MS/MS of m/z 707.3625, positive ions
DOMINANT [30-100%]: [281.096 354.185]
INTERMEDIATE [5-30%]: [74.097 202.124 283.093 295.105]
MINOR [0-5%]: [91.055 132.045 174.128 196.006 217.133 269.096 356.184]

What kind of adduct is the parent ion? [2M+H]+
Neutral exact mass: 353.1773
Neutral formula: C17H27N3O3S
Groups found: amide; sulfonamide; benzene ring; piperidine
Q: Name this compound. diethyl({[4-(piperidine-1-carbonyl)phenyl]methyl}sulfamoyl)amine
Structure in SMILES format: CCN(CC)S(=O)(=O)NCc1ccc(C(=O)N2CCCCC2)cc1
Instrument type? Bruker timsTOF Pro 2
Energy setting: 60 eV
Collision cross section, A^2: 260.9
